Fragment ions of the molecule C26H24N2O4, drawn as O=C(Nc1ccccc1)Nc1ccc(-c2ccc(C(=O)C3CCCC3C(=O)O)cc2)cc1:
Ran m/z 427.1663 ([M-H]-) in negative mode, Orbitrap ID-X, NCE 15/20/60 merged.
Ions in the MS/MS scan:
308.1281 100
168.0818 38
383.1752 36
427.1656 10
290.1179 9
92.0502 7
264.1391 6
262.1232 5
